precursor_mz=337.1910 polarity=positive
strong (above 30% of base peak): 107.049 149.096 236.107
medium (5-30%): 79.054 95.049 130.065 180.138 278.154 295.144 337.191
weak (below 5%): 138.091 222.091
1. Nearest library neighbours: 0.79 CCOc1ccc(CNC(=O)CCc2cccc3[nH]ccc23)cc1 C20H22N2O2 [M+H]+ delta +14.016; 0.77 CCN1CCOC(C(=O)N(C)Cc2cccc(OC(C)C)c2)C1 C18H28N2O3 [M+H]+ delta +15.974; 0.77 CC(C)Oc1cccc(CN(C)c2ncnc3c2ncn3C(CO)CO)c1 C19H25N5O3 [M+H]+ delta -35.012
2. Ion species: [M+H]+
3. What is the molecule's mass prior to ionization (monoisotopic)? 336.1838
4. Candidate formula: C21H24N2O2
5. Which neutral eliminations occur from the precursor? C3H6 (propene) to 295.144
6. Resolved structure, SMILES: CC(C)Oc1cccc(CN(C)C(=O)Cc2c[nH]c3ccccc23)c1
7. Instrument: Orbitrap ID-X
8. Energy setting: NCE 20/30/60 merged
